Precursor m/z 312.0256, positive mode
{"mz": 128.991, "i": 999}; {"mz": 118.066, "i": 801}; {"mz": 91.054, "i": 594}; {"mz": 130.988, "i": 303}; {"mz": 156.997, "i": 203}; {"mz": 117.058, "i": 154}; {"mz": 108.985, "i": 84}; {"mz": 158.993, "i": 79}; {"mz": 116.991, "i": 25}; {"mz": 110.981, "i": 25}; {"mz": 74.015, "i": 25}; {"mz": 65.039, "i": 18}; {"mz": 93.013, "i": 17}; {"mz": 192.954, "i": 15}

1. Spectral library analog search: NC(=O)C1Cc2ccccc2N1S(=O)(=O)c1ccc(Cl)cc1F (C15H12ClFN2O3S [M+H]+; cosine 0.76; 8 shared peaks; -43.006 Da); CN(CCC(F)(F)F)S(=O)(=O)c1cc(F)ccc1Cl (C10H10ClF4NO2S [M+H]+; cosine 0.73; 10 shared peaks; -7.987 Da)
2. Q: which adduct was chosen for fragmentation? [M+H-NH3]+
3. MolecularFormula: C14H14ClFN2O2S
4. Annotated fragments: 128.991 C6H3ClF+; 118.066 C8H8N+; 91.054 C7H7+
5. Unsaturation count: 8
6. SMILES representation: NC(CNS(=O)(=O)c1cc(F)ccc1Cl)c1ccccc1
7. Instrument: Bruker timsTOF Pro 2
8. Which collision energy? 40 eV
9. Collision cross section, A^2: 160.2
